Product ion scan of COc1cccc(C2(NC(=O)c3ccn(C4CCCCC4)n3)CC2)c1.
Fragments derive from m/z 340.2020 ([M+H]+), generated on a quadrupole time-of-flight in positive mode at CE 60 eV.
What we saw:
95.0249	100	C4H3N2O+
164.1080	45	C10H14NO+
91.0553	30	C7H7+
115.0552	15	C9H7+
132.0575	9	C7H6N3+
147.0813	8	C10H11O+
109.0657	8	C7H9O+
149.0845	8	C9H11NO+
